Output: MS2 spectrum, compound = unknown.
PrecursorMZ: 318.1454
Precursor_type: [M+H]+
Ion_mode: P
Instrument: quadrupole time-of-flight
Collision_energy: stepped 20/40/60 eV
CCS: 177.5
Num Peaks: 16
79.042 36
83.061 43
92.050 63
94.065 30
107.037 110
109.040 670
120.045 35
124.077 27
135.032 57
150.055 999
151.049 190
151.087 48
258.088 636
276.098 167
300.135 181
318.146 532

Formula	C16H19N3O4
Groups	carboxylic acid; amide; methoxy; benzene ring; pyrazole
Smiles	COc1cc(NC(=O)c2cn(C(C)C)nc2C)ccc1C(=O)O
